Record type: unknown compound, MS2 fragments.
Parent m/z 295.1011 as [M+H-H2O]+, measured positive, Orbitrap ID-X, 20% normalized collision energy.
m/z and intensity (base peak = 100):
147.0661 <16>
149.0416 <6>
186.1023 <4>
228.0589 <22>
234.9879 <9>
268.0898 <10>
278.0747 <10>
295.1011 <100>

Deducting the [M+H-H2O]+ adduct from the precursor gives 295.1011 + 17.0033 = 312.1044 Da.
5 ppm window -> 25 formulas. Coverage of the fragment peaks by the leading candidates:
C8H17F5N4OS +0.2 ppm, 67%
C16H16N4OS -0.3 ppm, 88%
C10H15F3N4O4 -0.5 ppm, 54%
C15H18ClFN2O2 +1.0 ppm, 54%
C13H17FN4O2S -4.0 ppm, 74%
Highest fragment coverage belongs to C16H16N4OS, which deviates by -0.3 ppm and has RDBE 11.
The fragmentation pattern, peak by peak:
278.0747 C16H12N3S+, loss of ammonia (H3N)
149.0416 C9H9S+, loss of C7H6N4
147.0661 C7H7N4+, loss of C9H8S
Here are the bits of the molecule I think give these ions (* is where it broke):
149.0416 *CC(*)(c1cccs1)C1CC1
147.0661 *Nc1ncnc2ncccc12
These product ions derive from OC(CNc1ncnc2ncccc12)(c1cccs1)C1CC1, molecular formula C16H16N4OS.
